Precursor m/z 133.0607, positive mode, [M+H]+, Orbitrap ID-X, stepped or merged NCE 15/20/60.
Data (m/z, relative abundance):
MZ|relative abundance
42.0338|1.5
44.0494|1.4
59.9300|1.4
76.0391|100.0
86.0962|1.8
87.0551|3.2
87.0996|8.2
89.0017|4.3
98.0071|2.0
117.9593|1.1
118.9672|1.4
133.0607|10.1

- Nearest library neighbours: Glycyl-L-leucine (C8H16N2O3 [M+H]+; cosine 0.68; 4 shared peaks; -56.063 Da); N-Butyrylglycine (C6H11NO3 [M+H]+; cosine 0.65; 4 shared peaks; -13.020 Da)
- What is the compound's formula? C4H8N2O3
- Unsaturation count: 2
- Chemical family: Amino acids, peptides, and analogues
- Putative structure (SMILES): NCC(=O)NCC(=O)O
- Substance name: Glycylglycine
